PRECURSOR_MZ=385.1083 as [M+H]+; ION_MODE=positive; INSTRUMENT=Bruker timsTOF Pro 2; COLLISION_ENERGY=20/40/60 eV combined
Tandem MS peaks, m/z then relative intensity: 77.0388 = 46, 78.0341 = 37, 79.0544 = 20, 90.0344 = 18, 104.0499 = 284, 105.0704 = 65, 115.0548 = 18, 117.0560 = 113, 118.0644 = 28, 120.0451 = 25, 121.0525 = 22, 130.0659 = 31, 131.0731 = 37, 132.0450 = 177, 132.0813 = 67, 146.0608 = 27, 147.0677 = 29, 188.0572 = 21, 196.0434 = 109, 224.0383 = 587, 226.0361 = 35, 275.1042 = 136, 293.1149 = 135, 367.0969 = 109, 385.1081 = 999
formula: C17H16N6O3S
name: 3-(1,1-dioxo-1lambda6,2-thiazolidin-2-yl)-N-[5-(pyridin-2-yl)-4H-1,2,4-triazol-3-yl]benzamide
smiles: O=C(Nc1nnc(-c2ccccn2)[nH]1)c1cccc(N2CCCS2(=O)=O)c1
